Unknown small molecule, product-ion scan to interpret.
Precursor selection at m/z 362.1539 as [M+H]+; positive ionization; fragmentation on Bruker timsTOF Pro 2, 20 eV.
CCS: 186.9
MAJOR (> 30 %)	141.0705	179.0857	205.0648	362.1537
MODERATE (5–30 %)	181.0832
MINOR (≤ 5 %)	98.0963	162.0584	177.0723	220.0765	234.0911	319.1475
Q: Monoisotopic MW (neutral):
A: 361.1460
Q: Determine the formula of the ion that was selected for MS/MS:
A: C18H24N3O3S+
Q: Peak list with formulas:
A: 162.0584 C6H12NO2S+, 141.0705 C11H9+
Q: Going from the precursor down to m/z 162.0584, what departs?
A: C12H12N2O
Q: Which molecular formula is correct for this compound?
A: C18H23N3O3S
Q: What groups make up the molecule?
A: sulfonamide, urea, benzene ring, piperidine
Q: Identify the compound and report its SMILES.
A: NS(=O)(=O)CC1CCN(C(=O)NCc2ccc3ccccc3c2)CC1
